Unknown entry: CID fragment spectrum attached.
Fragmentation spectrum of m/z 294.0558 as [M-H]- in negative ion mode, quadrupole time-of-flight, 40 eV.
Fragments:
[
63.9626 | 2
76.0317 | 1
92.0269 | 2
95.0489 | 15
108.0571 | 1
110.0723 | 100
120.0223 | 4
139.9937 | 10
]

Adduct [M-H]- -> M = 294.0558 + 1.0073 = 295.0631 Da
Got 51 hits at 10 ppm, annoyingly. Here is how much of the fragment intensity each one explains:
C12H13N3O4S +1.4 ppm, 100%
C9H14FN3O5S -2.5 ppm, 100%
C10H18NO5PS -4.2 ppm, 100%
Fragment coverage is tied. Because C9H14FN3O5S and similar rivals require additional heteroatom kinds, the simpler C12H13N3O4S is chosen (+1.4 ppm; RDBE 8).
Fragment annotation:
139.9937 C4H2N3OS-, loss of C8H10O3
110.0723 C5H8N3-, loss of C7H4O4S
95.0489 C6H7O-, loss of C6H5N3O3S
What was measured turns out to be Cc1cc(NS(=O)(=O)c2cccc(C(=O)O)c2)n(C)n1, i.e. C12H13N3O4S.
